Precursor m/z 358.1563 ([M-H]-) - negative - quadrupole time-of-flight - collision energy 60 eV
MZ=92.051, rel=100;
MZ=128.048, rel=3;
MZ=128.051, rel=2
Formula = C22H21N3O2
Groups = amide; benzene ring; pyridine; piperidine
Smiles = O=C(Nc1ccccc1)C1CCN(C(=O)c2ccc3ccccc3n2)CC1
